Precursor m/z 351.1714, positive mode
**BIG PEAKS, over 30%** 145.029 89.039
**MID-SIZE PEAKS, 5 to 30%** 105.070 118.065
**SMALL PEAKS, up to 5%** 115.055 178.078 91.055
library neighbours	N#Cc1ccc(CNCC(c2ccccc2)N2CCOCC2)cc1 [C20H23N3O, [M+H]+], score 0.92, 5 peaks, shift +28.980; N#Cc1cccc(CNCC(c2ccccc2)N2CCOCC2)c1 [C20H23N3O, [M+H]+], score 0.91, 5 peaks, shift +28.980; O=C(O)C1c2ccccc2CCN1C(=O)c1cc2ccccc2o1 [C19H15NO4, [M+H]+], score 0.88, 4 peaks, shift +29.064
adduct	[M+H]+
neutral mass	350.1630
formula	C21H22N2O3
precursor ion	C21H23N2O3+
fragments	145.029 C9H5O2+; 118.065 C8H8N+; 115.055 C9H7+; 105.070 C8H9+; 89.039 C7H5+
rdbe	12
smiles	O=C(NCc1ccccc1CN1CCOCC1)c1cc2ccccc2o1
instrument	Bruker timsTOF Pro 2
collision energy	60 eV
ccs	185.6
